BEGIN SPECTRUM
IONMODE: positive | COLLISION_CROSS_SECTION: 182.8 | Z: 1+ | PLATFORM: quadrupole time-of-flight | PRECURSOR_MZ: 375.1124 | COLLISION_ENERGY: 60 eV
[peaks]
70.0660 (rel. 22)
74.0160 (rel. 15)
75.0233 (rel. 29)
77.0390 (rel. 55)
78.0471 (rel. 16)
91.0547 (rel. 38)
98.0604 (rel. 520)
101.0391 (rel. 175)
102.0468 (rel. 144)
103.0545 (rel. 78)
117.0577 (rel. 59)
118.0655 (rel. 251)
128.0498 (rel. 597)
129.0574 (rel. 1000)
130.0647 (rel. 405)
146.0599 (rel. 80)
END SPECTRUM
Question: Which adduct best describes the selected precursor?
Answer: [M+H]+
Question: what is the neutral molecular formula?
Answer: C17H18N4O4S
Question: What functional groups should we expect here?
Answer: sulfonamide, benzene ring, pyridine, morpholine
Question: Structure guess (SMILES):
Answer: N1(S(=O)(=O)c2cnc3ccccc3c2)CCOC(C)C1c1nc(C)no1
